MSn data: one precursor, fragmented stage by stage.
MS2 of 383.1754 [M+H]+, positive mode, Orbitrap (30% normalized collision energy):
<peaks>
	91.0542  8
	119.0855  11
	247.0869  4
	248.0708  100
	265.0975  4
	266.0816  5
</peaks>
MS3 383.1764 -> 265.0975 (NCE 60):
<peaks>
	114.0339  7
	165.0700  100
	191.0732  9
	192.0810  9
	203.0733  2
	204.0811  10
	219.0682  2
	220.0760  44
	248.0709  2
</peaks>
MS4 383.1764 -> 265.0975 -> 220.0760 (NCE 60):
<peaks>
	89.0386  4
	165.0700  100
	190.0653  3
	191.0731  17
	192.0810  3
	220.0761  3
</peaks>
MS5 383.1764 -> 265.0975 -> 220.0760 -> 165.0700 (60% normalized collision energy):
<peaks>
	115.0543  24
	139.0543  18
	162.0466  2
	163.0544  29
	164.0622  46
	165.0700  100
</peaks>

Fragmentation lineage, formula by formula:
C25H23N2O2+ -(C9H10)-> C16H13N2O2+ -(CH3NO)-> C15H10NO+ -(C2HNO)-> C13H9+
{"formula": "C25H22N2O2", "class": "Organoheterocyclic compounds > Quinolines and derivatives", "smiles": "CCC(NC(=O)c1c(O)c(-c2ccccc2)nc2ccccc12)c1ccccc1"}
